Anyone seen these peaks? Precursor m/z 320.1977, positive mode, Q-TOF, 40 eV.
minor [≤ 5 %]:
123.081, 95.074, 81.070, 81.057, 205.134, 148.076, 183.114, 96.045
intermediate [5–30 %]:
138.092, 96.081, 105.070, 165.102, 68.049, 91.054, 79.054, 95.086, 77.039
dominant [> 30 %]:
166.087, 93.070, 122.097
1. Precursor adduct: [M+H]+
2. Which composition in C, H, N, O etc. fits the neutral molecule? C17H25N3O3
3. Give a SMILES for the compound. CCC(NC(=O)N1CC2CC3CC2C1C3O)c1c(C)noc1C
4. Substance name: N-[1-(3,5-dimethyl-1,2-oxazol-4-yl)propyl]-2-hydroxy-4-azatricyclo[4.2.1.0,3,7]nonane-4-carboxamide
